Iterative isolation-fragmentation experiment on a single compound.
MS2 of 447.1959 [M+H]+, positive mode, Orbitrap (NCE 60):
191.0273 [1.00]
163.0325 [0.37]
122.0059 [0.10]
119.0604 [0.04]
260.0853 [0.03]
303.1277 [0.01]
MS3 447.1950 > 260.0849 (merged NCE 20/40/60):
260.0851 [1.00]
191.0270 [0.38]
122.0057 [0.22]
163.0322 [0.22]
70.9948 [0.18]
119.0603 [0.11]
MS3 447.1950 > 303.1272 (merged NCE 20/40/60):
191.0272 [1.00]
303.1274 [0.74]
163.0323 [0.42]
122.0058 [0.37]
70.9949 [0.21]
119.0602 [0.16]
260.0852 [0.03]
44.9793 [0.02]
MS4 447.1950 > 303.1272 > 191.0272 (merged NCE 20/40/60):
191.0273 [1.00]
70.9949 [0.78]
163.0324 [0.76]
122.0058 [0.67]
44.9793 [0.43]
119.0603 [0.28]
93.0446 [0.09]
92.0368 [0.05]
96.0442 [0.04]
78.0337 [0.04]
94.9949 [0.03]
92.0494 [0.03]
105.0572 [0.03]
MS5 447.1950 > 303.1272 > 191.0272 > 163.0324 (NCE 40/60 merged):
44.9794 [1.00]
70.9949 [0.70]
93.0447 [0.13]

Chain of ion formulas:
C24H27N6OS+ -(C11H13N3)-> C13H14N3OS+
C24H27N6OS+ -(C9H8N2)-> C15H19N4OS+ -(C6H12N2)-> C9H7N2OS+ -(CO)-> C8H7N2S+
Formula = C24H26N6OS
Smiles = Cc1nc(-n2cccc2)sc1C(=O)N1CCN(CCn2ccnc2-c2ccccc2)CC1
